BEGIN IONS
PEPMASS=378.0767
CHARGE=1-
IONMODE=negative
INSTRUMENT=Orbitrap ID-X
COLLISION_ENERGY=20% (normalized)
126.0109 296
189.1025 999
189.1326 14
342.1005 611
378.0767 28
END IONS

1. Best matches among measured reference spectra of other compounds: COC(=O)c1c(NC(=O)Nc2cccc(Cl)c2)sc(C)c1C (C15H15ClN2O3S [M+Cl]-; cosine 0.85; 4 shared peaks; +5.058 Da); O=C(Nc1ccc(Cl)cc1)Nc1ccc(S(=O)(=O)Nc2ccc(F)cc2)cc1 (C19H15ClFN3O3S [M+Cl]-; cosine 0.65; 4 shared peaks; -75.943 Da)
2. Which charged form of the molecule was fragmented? [M+Cl]-
3. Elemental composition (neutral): C18H18ClN3O2
4. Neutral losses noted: ClH (hydrogen chloride) to 342.1005
5. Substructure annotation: amide, urea, benzene ring, pyrrolidine, aryl chloride
6. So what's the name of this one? N-(3-chlorophenyl)-N'-[4-(1-pyrrolidinylcarbonyl)phenyl]urea
7. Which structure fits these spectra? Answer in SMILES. O=C(Nc1ccc(C(=O)N2CCCC2)cc1)Nc1cccc(Cl)c1
